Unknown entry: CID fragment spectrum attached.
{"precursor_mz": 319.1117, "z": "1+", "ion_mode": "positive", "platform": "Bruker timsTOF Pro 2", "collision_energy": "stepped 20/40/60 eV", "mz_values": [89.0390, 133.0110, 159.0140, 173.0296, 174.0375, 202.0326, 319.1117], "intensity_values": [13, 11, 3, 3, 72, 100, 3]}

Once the [M+H]+ adduct is accounted for, M = 319.1117 - 1.0073 = 318.1044 Da.
Elemental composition C16H18N2O3S (+1.9 ppm, RDBE 9), picked from 64 formulas within 10 ppm.
What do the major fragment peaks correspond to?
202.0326 C11H8NOS+, loss of C5H11NO2
174.0375 C10H8NS+, loss of C6H11NO3
173.0296 C10H7NS+, loss of C6H12NO3
159.0140 C9H5NS+, loss of C7H14NO3
89.0390 C7H5+, loss of C9H14N2O3S
Identified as COC(=O)C(C)N(C)C(=O)c1cccc(-c2csc(C)n2)c1 (molecular formula C16H18N2O3S).
Can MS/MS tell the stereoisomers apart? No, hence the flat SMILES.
